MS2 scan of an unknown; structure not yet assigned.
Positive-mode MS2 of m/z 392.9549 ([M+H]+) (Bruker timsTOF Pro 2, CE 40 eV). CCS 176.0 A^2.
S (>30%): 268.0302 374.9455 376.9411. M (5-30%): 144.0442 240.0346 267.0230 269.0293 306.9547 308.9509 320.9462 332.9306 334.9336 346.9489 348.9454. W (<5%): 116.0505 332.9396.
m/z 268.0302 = C14H8N2O2S+. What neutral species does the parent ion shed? H2O (water) to 374.9455; CH2O2 (formic acid (or H2O + CO)) to 346.9489. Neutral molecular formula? C15H9BrN2O4S. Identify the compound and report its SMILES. O=C(O)c1cc(C=Cc2nc3sc(Br)cc3c(=O)[nH]2)ccc1O.
